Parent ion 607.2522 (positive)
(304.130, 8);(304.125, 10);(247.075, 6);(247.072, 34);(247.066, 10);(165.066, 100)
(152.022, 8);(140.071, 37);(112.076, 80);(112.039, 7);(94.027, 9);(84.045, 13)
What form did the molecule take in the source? [2M+H]+. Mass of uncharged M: 303.1219. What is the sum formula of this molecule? C15H17N3O4. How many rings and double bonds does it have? 9. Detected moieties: amide; lactam; benzene ring. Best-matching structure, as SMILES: CCN1CC(C(=O)Nc2ccc3c(c2)oc(=O)n3C)CC1=O. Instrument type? Bruker timsTOF Pro 2. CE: 60 eV. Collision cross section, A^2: 237.1.
